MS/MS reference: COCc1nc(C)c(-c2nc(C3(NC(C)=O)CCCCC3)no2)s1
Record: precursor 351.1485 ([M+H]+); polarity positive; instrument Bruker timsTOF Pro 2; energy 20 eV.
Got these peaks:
[292.112, 1.000] <C14H18N3O2S+>; [170.027, 0.474]; [351.149, 0.179] <C16H23N4O3S+>; [98.097, 0.117] <C6H12N+>; [260.086, 0.084] <C13H14N3OS+>; [140.108, 0.084] <C8H14NO+>; [309.139, 0.053] <C14H21N4O2S+>; [232.091, 0.045] <C12H14N3S+>
CCS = 182.6
